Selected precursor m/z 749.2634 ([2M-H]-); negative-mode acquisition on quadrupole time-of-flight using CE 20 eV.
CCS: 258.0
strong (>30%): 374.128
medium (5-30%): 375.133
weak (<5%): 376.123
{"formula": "C19H22ClN3O3"}
